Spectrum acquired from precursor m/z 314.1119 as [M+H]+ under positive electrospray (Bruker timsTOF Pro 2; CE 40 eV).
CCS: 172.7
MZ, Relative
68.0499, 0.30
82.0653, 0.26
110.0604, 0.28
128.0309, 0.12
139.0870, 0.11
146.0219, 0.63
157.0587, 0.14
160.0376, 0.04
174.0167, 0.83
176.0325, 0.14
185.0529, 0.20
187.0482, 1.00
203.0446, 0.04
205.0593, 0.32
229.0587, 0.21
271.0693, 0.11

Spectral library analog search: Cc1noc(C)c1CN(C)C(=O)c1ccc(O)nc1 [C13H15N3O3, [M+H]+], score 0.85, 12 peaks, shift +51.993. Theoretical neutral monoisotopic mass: 313.1038. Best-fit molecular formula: C14H14F3N3O2. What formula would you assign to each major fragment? 205.0593 C8H8F3N2O+, 187.0482 C8H6F3N2+, 176.0325 C7H5F3NO+, 174.0167 C7H3F3NO+, 146.0219 C6H3F3N+, 110.0604 C6H8NO+, 82.0653 C5H8N+, 68.0499 C4H6N+. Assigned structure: Cc1noc(C)c1CN(C)C(=O)c1ccc(C(F)(F)F)nc1.
